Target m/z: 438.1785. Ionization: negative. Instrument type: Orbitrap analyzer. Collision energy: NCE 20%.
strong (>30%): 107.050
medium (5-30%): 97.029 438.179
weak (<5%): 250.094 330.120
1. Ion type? [M-H]-
2. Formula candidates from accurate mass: C22H25N5O5 (+0.5 ppm), C15H28ClF2N9S (+2.9 ppm), C20H30FN5OS2 (-4.1 ppm); 76 CHNOPSFCl formulas within 5 ppm
3. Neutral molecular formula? C22H25N5O5
4. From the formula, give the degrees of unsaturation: 13
5. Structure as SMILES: Cc1ccccc1OCC(O)Cn1c(NCc2ccco2)nc2c1c(=O)n(C)c(=O)n2C
